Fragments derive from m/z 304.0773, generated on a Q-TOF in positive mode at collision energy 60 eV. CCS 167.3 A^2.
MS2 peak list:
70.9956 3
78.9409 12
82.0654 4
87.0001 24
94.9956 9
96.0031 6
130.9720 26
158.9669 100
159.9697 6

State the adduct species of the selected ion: [M+H]+. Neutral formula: C13H18ClNO3S. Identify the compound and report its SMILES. CCOC1CC(O)(CNC(=O)c2scc(C)c2Cl)C1.
